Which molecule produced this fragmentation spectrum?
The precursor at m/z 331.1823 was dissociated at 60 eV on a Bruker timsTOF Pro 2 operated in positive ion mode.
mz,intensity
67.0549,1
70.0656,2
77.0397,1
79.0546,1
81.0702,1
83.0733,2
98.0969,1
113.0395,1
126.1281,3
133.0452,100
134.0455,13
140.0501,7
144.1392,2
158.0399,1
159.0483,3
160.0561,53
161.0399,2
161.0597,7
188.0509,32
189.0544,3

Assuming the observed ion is [M+H]+, M is 331.1823 - 1.0073 = 330.1750 Da.
Candidates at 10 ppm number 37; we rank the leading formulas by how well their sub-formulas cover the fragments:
C19H23FN2O2 +2.0 ppm, 88%
C12H20F2N8O +6.7 ppm, 49%
C14H21F3N6 -9.0 ppm, 48%
Best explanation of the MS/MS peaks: C19H23FN2O2 (+2.0 ppm, RDBE 9).
Annotated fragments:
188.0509 C11H7FNO+, loss of C8H17NO
160.0561 C10H7FN+, loss of C9H17NO2
159.0483 C10H6FN+, loss of C9H18NO2
126.1281 C8H16N+, loss of C11H8FNO2
Substructures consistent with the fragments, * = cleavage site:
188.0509 *C(=O)c1c[nH]cc1-c1ccc(F)cc1
160.0561 *c1c[nH]cc1-c1ccc(F)cc1
159.0483 *c1c[nH]cc1-c1ccc(F)cc1
126.1281 *CC1(CCC)CCN(*)C1
The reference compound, CCCC1(CO)CCN(C(=O)c2c[nH]cc2-c2ccc(F)cc2)C1, has the formula C19H23FN2O2.
